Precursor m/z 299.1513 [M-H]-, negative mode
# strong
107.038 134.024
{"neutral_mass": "300.1586", "formula": "C16H20N4O2", "rdbe": "9", "smiles": "CC(=O)Nc1ccccc1OCc1nnc(C2CCC2)n1C", "instrument": "Bruker timsTOF Pro 2", "collision_energy": "60 eV", "ccs": "176.3"}
